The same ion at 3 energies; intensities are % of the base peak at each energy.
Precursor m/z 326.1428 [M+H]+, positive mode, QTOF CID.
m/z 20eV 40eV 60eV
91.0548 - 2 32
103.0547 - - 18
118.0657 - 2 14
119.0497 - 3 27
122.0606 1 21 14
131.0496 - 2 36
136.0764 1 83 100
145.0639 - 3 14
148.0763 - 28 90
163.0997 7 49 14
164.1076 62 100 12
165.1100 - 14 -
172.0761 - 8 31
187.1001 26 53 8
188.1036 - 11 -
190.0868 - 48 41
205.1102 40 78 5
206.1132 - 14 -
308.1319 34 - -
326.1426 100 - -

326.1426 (C16H24NO4S+) is most intense at low collision energy but is overtaken by 136.0764 (C8H10NO+) at high collision energy.
1. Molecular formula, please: C16H23NO4S
2. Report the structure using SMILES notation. CC(C)CS(=O)(=O)CC(=O)N1CCC(C)c2cccc(O)c21
